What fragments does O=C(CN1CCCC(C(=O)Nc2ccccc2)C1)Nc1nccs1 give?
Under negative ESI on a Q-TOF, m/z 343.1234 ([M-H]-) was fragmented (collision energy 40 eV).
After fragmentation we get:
92.0501|49 97.9934|5 98.0354|4 99.0017|84 119.0613|6 122.0364|100 124.0767|12 146.0613|7 156.0239|9 174.0922|4 186.0925|10 187.1238|27 215.1188|82 224.0871|5 285.1364|4 343.1219|4
Ion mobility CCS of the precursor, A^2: 182.0
